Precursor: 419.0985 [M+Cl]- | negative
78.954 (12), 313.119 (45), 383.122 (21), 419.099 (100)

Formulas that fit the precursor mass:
C15H24Cl2F2N4O (-1.1 ppm), C21H18F2N2O3 (+1.4 ppm), C18H19F3N2O4 (-1.5 ppm), C10H21ClF4N6O3 (-2.3 ppm); 67 CHNOPSFCl formulas within 5 ppm
Molecular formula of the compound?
C18H19F3N2O4
Product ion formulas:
383.122 C18H18F3N2O4-, 313.119 C17H17N2O4-
Annotated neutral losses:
ClH (hydrogen chloride) to 383.122
RDBE:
9
Please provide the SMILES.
FC(F)(F)C(O)(CNC(=O)c1coc(C2CCOCC2)n1)c1ccccc1
Instrument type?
Orbitrap ID-X, MSn scans merged into one pseudo-MS2
Collision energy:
stepped or merged NCE 15/20/40/60
